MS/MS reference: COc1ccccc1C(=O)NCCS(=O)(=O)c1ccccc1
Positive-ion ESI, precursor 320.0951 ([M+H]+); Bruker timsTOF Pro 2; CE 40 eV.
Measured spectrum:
strong (>30%): 135.0450 [C8H7O2+]
medium (5-30%): 77.0389 [C6H5+]
weak (<5%): 79.0546 [C6H7+] 92.0264 [C6H4O+]
Collision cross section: 171.9
